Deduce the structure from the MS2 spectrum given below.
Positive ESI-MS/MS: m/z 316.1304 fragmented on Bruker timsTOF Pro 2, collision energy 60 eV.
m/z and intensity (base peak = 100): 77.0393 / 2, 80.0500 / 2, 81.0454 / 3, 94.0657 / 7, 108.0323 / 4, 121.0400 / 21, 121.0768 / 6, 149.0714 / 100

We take [M+H]+, so the intact neutral weighs 316.1304 - 1.0073 = 315.1231 Da.
A 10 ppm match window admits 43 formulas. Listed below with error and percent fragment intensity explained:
C13H18FN3O5 +0.2 ppm, 100%
C16H17N3O4 +3.9 ppm, 100%
C16H18ClN5 -6.2 ppm, 100%
C16H17N3O4 and C16H18ClN5 tie on the fragments. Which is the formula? C16H17N3O4 (+3.9 ppm, RDBE 10).
Sub-formulas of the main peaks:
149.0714 C8H9N2O+, loss of C8H9NO3
121.0768 C7H9N2+, loss of C9H9NO4
121.0400 C6H5N2O+, loss of C10H13NO3
108.0323 C5H4N2O+, loss of C11H14NO3
94.0657 C6H8N+, loss of C10H10N2O4
Substructure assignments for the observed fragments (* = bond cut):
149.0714 *C(=O)c1cnn2c1CCCC2
121.0768 *c1cnn2c1CCCC2
The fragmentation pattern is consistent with COc1cc(NC(=O)c2cnn3c2CCCC3)ccc1C(=O)O, formula C16H17N3O4.
